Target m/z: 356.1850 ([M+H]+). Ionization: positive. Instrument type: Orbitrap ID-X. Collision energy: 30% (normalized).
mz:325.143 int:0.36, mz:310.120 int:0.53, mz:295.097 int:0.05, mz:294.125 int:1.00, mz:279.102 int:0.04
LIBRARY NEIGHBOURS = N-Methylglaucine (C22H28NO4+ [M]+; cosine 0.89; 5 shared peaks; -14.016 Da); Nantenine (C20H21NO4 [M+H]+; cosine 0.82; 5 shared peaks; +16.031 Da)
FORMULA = C21H25NO4
PRECURSOR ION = C21H26NO4+
FRAGMENTS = 325.143 C20H21O4+, 310.120 C19H18O4+, 294.125 C19H18O3+
NEUTRAL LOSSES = CH5N (methylamine) to 325.143
SMILES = COc1cc2c(cc1OC)-c1c(OC)c(OC)cc3c1C(C2)N(C)CC3
NAME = Glaucine
